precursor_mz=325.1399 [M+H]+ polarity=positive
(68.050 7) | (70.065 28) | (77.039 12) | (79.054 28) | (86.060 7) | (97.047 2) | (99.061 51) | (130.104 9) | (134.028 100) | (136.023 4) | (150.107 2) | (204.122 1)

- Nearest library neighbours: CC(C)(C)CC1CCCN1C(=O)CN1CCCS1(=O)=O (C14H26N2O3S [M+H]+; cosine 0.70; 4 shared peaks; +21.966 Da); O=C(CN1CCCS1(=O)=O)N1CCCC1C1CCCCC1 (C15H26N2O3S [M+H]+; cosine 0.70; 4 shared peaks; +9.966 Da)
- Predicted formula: C13H22F2N2O3S
- What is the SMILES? CN(C(=O)CCN1CCCS1(=O)=O)C1CCC(F)(F)CC1
- MS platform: Bruker timsTOF Pro 2
- Energy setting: 60 eV
- CCS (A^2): 172.6
